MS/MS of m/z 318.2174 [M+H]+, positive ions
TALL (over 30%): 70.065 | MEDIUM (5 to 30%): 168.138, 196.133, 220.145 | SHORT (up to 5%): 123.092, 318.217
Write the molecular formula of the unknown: C18H27N3O2. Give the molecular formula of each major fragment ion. 196.133 C11H18NO2+, 168.138 C10H18NO+, 70.065 C4H8N+. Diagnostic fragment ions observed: 70.065 = pyrrolinium (proline/pyrrolidine immonium). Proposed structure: CCc1cccnc1NC(=O)C1CCCN1C(=O)CC(C)(C)C. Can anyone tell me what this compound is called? 1-(3,3-dimethylbutanoyl)-N-(3-ethylpyridin-2-yl)pyrrolidine-2-carboxamide. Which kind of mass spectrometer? Orbitrap ID-X. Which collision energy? 30% (normalized).
